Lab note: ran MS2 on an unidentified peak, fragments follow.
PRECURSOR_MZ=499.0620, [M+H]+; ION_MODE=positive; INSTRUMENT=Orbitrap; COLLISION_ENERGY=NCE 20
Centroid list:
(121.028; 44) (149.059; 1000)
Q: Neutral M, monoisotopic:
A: 498.0539
Q: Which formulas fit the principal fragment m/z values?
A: 149.059 C9H9O2+, 121.028 C7H5O2+
Q: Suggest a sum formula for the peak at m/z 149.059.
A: C9H9O2+
Q: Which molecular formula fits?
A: C21H23IO6
Q: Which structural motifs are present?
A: ester; ketone; benzene ring
Q: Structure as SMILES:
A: CCOc1ccc(C(=O)Oc2c(I)c(OCC)cc(OCC)c2C(C)=O)cc1
